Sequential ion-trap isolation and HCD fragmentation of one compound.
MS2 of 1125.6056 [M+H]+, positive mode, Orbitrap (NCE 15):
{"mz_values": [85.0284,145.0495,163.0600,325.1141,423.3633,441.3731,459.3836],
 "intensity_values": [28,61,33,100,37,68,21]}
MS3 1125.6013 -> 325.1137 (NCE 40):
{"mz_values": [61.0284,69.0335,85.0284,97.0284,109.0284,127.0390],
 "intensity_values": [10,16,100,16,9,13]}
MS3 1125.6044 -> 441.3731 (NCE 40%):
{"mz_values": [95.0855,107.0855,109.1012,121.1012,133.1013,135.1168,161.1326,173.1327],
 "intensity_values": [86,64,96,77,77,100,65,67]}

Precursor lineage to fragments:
C54H93O24+ -(C42H72O14)-> C12H21O10+
{"formula": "C54H92O24", "smiles": "CC(CCC(OC1OC(COC2OC(CO)C(O)C(O)C2O)C(O)C(O)C1O)C(C)(C)O)C1CCC2(C)C3CC=C4C(CCC(OC5OC(COC6OC(CO)C(O)C(O)C6O)C(O)C(O)C5O)C4(C)C)C3(C)C(O)CC12C", "name": "Mogroside IV-A", "reported_from": "Siraitia grosvenorii"}
